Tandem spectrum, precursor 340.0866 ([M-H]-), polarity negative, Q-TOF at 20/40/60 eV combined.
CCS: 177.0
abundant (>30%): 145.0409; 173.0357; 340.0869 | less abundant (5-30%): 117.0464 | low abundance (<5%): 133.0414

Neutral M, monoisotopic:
341.0931
Which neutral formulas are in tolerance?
C18H16ClN3O2 (+2.3 ppm), C13H21F2NO3S2 (+2.3 ppm), C12H16F4N3O2P (+6.6 ppm); 79 CHNOPSFCl formulas within 10 ppm
Give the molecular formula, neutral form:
C18H16ClN3O2
Resolved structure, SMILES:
O=C(Cn1c(=O)[nH]c2ccccc21)N1CCc2ccc(Cl)cc2C1
Assigned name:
1-[2-(7-chloro-1,2,3,4-tetrahydroisoquinolin-2-yl)-2-oxoethyl]-2,3-dihydro-1H-1,3-benzodiazol-2-one
